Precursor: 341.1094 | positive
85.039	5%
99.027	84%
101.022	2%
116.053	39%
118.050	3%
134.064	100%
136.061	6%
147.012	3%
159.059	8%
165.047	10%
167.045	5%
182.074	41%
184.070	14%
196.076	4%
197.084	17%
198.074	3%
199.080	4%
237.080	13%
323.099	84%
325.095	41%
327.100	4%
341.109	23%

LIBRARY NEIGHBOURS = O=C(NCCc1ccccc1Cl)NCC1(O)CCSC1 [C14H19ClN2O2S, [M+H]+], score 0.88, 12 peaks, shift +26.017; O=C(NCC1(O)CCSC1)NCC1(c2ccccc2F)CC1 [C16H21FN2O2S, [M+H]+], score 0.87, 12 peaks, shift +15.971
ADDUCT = [M+H]+
FORMULA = C16H21ClN2O2S
NEUTRAL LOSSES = H2O (water) to 323.099
SMILES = O=C(NCC1(O)CCSC1)NCC1(c2ccc(Cl)cc2)CC1
INSTRUMENT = Bruker timsTOF Pro 2
COLLISION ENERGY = 20 eV
CCS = 173.9
